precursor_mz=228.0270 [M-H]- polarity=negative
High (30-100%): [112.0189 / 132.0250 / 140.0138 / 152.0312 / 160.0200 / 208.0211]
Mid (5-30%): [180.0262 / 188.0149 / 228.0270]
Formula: C10H6F3NO2
Class: Phenylpropanoids and polyketides > Coumarins and derivatives
Smiles: Nc1ccc2c(C(F)(F)F)cc(=O)oc2c1
Instrument: Orbitrap ID-X
Collision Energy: NCE 60%
